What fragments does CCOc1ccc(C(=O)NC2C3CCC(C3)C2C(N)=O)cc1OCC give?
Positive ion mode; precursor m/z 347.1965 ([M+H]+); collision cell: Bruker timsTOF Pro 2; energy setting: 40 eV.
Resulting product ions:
major at m/z 137.024, 165.056 [C9H9O3+], 193.087 [C11H13O3+].
minor at m/z 109.029.
